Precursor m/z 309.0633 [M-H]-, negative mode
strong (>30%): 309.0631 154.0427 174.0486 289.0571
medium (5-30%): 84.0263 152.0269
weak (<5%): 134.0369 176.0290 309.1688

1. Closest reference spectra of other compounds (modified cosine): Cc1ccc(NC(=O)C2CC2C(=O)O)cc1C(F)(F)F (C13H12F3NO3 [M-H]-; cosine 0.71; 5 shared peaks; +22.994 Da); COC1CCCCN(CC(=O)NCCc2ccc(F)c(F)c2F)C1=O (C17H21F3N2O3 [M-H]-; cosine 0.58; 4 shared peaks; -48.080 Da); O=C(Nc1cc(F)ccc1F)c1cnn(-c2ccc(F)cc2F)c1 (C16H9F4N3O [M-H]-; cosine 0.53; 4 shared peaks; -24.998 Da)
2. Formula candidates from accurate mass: C14H18Cl2F2O (+1.0 ppm), C13H12F2N4OS (+1.9 ppm), C12H14ClF3N2O2 (+3.2 ppm); 64 CHNOPSFCl formulas within 10 ppm
3. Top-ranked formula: C13H12F2N4OS
4. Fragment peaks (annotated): 289.0571 C13H10FN4OS-
5. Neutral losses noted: FH (hydrogen fluoride) to 289.0571
6. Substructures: urea, benzene ring, pyrrolidine
7. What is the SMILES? O=C(Nc1nc(-c2ccccc2)ns1)N1CCC(F)(F)C1
8. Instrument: Bruker timsTOF Pro 2
9. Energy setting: stepped 20/40/60 eV
10. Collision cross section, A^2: 170.7
